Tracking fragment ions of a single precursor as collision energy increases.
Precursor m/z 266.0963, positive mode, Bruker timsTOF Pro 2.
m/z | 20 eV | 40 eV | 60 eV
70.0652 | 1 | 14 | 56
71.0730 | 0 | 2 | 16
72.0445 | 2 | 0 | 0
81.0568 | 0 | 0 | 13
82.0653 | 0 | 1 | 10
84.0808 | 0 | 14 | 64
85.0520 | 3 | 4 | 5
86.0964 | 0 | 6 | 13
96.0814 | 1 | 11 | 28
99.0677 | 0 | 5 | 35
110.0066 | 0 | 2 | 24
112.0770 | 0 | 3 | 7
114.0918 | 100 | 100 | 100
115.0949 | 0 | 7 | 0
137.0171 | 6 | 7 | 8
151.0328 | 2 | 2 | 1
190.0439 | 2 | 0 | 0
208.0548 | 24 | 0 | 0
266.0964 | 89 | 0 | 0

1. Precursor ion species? [M+H]+
2. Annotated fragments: 208.0548 C9H10N3OS+; 114.0918 C6H12NO+; 110.0066 C5H4NS+; 99.0677 C5H9NO+; 96.0814 C6H10N+; 86.0964 C5H12N+; 84.0808 C5H10N+; 82.0653 C5H8N+
3. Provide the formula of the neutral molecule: C12H15N3O2S
4. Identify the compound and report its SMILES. CC1CN(CC(=O)Nc2sccc2C#N)CCO1
